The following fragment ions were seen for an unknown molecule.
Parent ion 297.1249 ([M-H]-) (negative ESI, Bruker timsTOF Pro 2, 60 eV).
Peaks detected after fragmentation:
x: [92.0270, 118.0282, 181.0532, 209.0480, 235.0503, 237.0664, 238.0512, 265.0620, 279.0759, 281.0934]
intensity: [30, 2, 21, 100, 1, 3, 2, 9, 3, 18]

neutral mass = 298.1317
formula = C17H18N2O3
smiles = c1(NC(=O)c2ccc(OC)cc2)ccc(C(=O)N(C)C)cc1
